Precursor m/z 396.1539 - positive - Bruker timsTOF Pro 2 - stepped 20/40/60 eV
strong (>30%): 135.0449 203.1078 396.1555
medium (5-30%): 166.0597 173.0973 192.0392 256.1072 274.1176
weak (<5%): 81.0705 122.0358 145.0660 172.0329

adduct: [M+H]+
formula: C19H20F3N3O3
smiles: O=C(Nc1ccn(CC(F)(F)F)n1)C1(c2ccc3c(c2)OCO3)CCCCC1
